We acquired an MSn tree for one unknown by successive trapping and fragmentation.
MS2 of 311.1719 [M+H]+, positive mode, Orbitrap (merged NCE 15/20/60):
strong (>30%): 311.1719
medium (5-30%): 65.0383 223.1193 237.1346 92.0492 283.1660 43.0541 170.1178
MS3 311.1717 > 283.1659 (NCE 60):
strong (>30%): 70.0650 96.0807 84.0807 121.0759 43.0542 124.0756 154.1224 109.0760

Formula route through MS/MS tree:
C14H23N4O4+ -(N2)-> C14H23N2O4+
FORMULA: C14H22N4O4
SMILES: C(OCCC)C(=O)N1CCCC1c1n[nH]nc1C(=O)OCC
